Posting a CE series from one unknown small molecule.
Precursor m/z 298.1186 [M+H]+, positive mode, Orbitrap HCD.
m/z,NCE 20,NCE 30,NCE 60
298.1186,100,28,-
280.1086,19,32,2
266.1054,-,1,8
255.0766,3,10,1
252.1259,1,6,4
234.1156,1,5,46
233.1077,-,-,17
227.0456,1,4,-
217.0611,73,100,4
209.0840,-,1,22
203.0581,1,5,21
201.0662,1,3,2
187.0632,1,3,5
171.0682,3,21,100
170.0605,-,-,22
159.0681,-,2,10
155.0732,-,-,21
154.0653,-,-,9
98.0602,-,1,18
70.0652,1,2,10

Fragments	280.1086 C16H14N3O2+, 255.0766 C14H11N2O3+, 234.1156 C16H14N2+, 233.1077 C16H13N2+, 209.0840 C14H11NO+, 159.0681 C10H9NO+, 155.0732 C11H9N+, 98.0602 C5H8NO+
Formula	C16H15N3O3
Smiles	CN(C)C=CC(=O)c1ccnc(-c2ccc([N+](=O)[O-])cc2)c1
